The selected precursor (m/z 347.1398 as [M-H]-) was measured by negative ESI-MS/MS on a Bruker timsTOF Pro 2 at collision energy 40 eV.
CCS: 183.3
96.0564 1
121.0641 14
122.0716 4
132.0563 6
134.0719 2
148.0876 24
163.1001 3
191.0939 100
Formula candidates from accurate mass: C17H24F3O2P (+1.4 ppm), C16H21ClN6O (+1.5 ppm), C9H23F2N6O4P (-4.5 ppm), C11H21FN8O2S (-6.2 ppm); 67 CHNOPSFCl formulas within 10 ppm
Determine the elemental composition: C16H21ClN6O
Determine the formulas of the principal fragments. 191.0939 C9H11N4O-; 148.0876 C8H10N3-; 132.0563 C7H6N3-; 122.0716 C6H8N3-
Anyone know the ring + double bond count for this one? 9
Please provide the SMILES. Cc1nc(C2CCCCN2C(=O)c2nc(C(C)C)ncc2Cl)n[nH]1
